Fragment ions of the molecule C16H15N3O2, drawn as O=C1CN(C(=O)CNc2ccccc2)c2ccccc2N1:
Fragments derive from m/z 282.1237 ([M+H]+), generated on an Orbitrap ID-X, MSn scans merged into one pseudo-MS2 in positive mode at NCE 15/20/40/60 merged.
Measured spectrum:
strong (>30%): 51.023 95.049 106.065
medium (5-30%): 77.039 79.054 105.045
weak (<5%): 53.039 78.046 282.124
